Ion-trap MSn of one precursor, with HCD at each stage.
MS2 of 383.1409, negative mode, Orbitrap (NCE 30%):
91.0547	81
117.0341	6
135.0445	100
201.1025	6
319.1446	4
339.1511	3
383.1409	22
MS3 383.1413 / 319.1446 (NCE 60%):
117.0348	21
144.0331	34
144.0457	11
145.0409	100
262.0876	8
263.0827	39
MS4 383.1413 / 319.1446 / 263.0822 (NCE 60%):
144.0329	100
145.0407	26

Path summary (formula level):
C21H20FN2O4-, minus CHFO2 gives C20H19N2O2-, minus C4H8 gives C16H11N2O2-
Determine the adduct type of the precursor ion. [M-H]-
Assigned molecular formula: C21H21FN2O4
Output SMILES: O=C(Cc1cccc(C(=O)O)c1)NC1CCN(C(=O)c2ccccc2F)CC1
